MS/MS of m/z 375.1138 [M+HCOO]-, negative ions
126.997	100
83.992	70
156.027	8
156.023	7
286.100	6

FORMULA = C16H18N4O2S
PRECURSOR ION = C17H19N4O4S-
FRAGMENTS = 286.100 C15H16N3OS-, 156.023 C5H6N3OS-, 126.997 C4H3N2OS-, 83.992 C3H2NS-
GROUPS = amide, urea, benzene ring, thiazole
SMILES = NC(=O)c1csc(CNC(=O)NC2CCCc3ccccc32)n1
INSTRUMENT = Bruker timsTOF Pro 2
COLLISION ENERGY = 40 eV
CCS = 192.6
